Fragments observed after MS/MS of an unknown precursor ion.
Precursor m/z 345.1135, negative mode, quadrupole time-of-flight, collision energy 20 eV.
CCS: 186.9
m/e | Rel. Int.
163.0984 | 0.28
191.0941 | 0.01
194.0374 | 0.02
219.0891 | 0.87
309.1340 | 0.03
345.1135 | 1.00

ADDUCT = [M-H]-
NEUTRAL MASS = 346.1197
PRECURSOR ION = C17H18ClN4O2-
FRAGMENTS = 309.1340 C17H17N4O2-; 219.0891 C10H11N4O2-; 163.0984 C8H11N4-
NEUTRAL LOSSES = ClH (hydrogen chloride) to 309.1340
FORMULA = C17H19ClN4O2
RDBE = 10
GROUPS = amide; lactam; benzene ring; pyrazole; aryl chloride
SMILES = Cc1ccc(C(=O)NC2CCN(c3cc(C)nn3C)C2=O)c(Cl)c1
